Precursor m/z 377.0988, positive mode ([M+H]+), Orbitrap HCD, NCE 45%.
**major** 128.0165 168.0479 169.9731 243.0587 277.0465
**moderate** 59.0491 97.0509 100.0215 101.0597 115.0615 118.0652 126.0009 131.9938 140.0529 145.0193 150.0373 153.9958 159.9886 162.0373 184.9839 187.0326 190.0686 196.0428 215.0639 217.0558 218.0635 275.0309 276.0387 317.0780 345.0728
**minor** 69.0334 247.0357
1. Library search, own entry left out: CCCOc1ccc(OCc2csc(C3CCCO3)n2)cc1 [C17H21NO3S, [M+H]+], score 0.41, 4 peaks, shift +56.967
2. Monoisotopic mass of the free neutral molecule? 376.0915
3. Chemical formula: C18H20N2O3S2
4. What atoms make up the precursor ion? C18H21N2O3S2+
5. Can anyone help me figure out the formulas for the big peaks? 277.0465 C13H13N2OS2+, 243.0587 C13H11N2OS+, 169.9731 C6H4NOS2+
6. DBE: 10
7. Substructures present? ester; methoxy; thioether; benzene ring; pyrimidine
8. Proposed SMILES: CCC(Sc1nc2c(c(=O)n1-c1ccc(C)cc1)SCC2)C(=O)OC
